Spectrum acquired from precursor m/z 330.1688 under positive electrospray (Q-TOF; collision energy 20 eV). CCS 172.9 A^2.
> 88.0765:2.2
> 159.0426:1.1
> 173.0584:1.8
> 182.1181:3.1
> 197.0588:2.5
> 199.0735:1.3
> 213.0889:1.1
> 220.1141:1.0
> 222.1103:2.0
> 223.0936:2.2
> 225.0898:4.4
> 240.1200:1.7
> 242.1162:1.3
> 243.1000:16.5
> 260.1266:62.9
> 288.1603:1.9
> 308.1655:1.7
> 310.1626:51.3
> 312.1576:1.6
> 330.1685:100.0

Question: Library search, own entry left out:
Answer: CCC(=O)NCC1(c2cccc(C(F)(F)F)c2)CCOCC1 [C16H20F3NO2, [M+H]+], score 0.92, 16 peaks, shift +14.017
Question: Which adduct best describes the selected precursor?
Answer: [M+H]+
Question: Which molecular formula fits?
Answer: C17H22F3NO2
Question: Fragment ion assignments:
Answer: 310.1626 C17H22F2NO2+, 260.1266 C13H17F3NO+, 243.1000 C13H14F3O+, 225.0898 C15H13O2+, 182.1181 C10H16NO2+
Question: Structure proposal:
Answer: N(CC1(c2cccc(C(F)(F)F)c2)CCOCC1)C(=O)C(C)C
Question: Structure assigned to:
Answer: 2-methyl-N-({4-[3-(trifluoromethyl)phenyl]oxan-4-yl}methyl)propanamide
